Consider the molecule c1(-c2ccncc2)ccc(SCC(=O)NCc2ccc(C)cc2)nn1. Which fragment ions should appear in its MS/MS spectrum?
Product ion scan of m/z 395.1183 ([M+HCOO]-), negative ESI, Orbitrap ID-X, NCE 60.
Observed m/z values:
44.9976[100]|142.0654[18]|168.0558[31]|173.0295[25]|174.0374[22]|188.0279[8]|201.0356[5]|202.0433[6]
